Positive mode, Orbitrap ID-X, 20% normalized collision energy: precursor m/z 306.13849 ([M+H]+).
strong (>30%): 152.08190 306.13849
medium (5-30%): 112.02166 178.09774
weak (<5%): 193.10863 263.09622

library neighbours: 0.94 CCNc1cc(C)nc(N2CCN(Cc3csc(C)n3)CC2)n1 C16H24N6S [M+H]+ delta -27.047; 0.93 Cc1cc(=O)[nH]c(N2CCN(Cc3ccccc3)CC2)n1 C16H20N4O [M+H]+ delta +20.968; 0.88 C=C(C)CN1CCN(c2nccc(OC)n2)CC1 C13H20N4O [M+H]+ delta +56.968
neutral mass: 305.1310
formula: C14H19N5OS
fragments: 263.09622 C12H15N4OS+; 178.09774 C9H12N3O+; 152.08190 C7H10N3O+; 112.02166 C5H6NS+
smiles: COc1cc(N2CCN(Cc3csc(C)n3)CC2)ncn1
